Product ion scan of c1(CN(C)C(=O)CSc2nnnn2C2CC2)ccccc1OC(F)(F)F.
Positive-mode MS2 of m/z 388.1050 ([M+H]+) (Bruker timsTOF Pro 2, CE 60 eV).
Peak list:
83.0295  10
109.0452  100
175.0370  10 C8H6F3O+
Ion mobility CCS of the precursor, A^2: 179.4
